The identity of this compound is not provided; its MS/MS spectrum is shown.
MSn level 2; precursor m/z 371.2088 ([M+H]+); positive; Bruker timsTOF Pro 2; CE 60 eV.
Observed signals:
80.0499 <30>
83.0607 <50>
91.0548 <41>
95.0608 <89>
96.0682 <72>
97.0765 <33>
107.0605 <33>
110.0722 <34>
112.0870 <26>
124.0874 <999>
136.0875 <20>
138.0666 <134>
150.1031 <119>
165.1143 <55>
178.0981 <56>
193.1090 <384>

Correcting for [M+H]+, the parent compound comes out at 371.2088 - 1.0073 = 370.2015 Da.
53 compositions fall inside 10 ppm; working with C20H26N4O3 (+2.8 ppm; RDBE 10).
Diagnostic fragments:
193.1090 C9H13N4O+, loss of C11H14O2
178.0981 C9H12N3O+, loss of C11H15NO2
165.1143 C8H13N4+, loss of C12H14O3
150.1031 C8H12N3+, loss of C12H15NO3
138.0666 C6H8N3O+, loss of C14H19NO2
124.0874 C6H10N3+, loss of C14H17NO3
96.0682 C5H8N2+, loss of C15H19N2O3
95.0608 C5H7N2+, loss of C15H20N2O3
83.0607 C4H7N2+, loss of C16H20N2O3
Cleaved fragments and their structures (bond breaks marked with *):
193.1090 *NC1CCN(c2cc(C)nn2C)C1=O
178.0981 *C1CCN(c2cc(C)nn2C)C1=O
138.0666 *C(=O)N(*)c1cc(C)nn1C
124.0874 *CN(*)c1cc(C)nn1C
Matched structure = N-[1-(1,3-dimethyl-1H-pyrazol-5-yl)-2-oxopyrrolidin-3-yl]-2-[3-(propan-2-yl)phenoxy]acetamide, C20H26N4O3, Cc1cc(N2CCC(NC(=O)COc3cccc(C(C)C)c3)C2=O)n(C)n1
